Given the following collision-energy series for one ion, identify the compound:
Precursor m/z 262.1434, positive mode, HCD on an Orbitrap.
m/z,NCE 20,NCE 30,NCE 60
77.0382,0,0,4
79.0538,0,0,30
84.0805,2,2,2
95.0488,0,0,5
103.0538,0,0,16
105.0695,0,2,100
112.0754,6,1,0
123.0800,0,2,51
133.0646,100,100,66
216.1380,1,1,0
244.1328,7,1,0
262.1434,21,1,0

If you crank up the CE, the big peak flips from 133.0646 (C9H9O+) to 105.0695 (C8H9+).
Question: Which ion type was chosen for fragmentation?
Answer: [M+H]+
Question: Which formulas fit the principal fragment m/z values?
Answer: 133.0646 C9H9O+, 105.0695 C8H9+, 103.0538 C8H7+, 79.0538 C6H7+
Question: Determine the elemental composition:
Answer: C15H19NO3
Question: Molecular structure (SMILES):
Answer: Cc1cc(C)cc(C(=O)N2CCCC(C(=O)O)C2)c1
